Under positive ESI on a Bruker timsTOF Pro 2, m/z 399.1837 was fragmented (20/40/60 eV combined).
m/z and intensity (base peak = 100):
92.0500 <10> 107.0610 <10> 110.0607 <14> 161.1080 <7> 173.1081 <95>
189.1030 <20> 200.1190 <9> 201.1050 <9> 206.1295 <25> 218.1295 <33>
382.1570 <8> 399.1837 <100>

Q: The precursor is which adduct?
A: [M+H]+
Q: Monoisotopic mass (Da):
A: 398.1754
Q: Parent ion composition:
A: C21H24FN4O3+
Q: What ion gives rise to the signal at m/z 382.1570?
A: C21H21FN3O3+
Q: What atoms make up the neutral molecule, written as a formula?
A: C21H23FN4O3
Q: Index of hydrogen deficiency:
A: 12
Q: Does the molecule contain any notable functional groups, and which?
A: amide; aniline nitrogen; benzene ring; pyridine; piperidine; aryl fluoride
Q: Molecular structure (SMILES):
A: NC(=O)C1CCN(c2ncccc2CNC(=O)C2Cc3cc(F)ccc3O2)CC1
